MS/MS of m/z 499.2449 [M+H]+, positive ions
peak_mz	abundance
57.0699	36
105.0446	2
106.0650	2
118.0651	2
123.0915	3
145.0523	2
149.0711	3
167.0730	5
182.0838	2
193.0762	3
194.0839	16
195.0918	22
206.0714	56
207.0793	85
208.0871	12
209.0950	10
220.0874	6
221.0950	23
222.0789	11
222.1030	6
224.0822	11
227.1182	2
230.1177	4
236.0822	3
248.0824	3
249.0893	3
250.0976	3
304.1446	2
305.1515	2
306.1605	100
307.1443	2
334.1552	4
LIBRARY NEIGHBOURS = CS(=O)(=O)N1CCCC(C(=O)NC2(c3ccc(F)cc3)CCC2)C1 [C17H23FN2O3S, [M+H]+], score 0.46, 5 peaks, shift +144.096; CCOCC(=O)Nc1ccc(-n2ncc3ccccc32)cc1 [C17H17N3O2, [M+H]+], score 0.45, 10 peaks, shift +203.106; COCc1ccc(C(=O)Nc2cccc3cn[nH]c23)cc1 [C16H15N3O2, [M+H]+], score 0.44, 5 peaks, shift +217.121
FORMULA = C28H30N6O3
PRECURSOR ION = C28H31N6O3+
FRAGMENTS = 306.1605 C19H20N3O+; 206.0714 C13H8N3+; 57.0699 C4H9+
DIAGNOSTIC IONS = 57.0699 = butyl cation
NAME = Sograzepide
SMILES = CNc1cccc(NC(=O)NC2N=C(c3ccccn3)c3ccccc3N(CC(=O)C(C)(C)C)C2=O)c1
INSTRUMENT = Orbitrap ID-X
COLLISION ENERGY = 60% (normalized)
